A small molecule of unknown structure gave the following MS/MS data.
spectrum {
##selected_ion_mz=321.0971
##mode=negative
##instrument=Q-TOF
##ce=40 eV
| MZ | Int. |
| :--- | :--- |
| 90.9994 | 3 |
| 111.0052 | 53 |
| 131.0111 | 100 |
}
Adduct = [M-H]-
Neutral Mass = 322.1041
Precursor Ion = C15H12F3N4O-
Fragments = 131.0111 C6H2F3-; 111.0052 C6HF2-
Formula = C15H13F3N4O
Rdbe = 10
Groups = amide; benzene ring; pyrrolidine; pyrimidine; aryl fluoride
Smiles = O=C(Nc1cncnc1N1CCCC1)c1ccc(F)c(F)c1F
